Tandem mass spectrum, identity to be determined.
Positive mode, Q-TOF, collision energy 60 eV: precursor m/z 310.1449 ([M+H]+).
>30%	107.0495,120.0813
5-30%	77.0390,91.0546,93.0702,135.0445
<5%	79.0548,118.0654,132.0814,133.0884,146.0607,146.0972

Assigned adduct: [M+H]+. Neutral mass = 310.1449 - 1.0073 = 309.1376 Da.
For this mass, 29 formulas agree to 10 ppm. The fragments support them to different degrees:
C16H20FNO4 0.0 ppm, 98%
C19H19NO3 +3.7 ppm, 98%
C13H20N5O2P +7.0 ppm, 98%
Result: C19H19NO3 (+3.7 ppm, RDBE 11). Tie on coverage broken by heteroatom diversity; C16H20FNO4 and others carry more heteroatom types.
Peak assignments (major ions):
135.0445 C8H7O2+, loss of C11H13NO
120.0813 C8H10N+, loss of C11H10O3
107.0495 C7H7O+, loss of C12H13NO2
91.0546 C7H7+, loss of C12H13NO3; benzyl/tropylium
77.0390 C6H5+, loss of C13H15NO3; phenyl
Pieces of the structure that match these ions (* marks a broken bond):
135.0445 *Cc1ccc(C(=O)O)cc1
107.0495 *C(=O)c1ccc(*)cc1
77.0390 *c1ccc(*)cc1
Annotation: Cc1ccc2c(c1)N(C(=O)Cc1ccc(C(=O)O)cc1)CCC2, C19H19NO3
